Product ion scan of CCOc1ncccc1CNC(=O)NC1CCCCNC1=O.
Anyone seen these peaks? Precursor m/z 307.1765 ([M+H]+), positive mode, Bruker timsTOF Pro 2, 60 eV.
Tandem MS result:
69.0564 3
80.0490 19
84.0810 100
92.0476 3
108.0441 10
112.0971 3
127.0875 3
Collision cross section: 169.7
